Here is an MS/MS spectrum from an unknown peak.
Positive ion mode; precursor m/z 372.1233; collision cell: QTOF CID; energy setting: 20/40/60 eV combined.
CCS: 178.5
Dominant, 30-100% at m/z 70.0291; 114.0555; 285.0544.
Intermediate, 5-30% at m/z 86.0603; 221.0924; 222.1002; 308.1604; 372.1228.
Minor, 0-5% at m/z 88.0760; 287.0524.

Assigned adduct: [M+H]+. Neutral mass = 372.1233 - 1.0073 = 371.1160 Da.
formula_candidates=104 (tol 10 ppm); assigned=C15H21N3O6S; error=+2.5 ppm; rdbe=7
Key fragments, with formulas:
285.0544 C11H13N2O5S+, loss of morpholine (C4H9NO)
221.0924 C11H13N2O3+, loss of C4H9NO3S
114.0555 C5H8NO2+, loss of C10H14N2O4S
88.0760 C4H10NO+, loss of C11H12N2O5S
86.0603 C4H8NO+, loss of C11H14N2O5S
70.0291 C3H4NO+, loss of C12H18N2O5S
Assign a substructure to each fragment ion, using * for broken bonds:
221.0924 *Nc1cccc(OC(=O)N2CCOCC2)c1
114.0555 *C(=O)N1CCOCC1
These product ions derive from O=C(Oc1cccc(NS(=O)(=O)N2CCOCC2)c1)N1CCOCC1, molecular formula C15H21N3O6S.
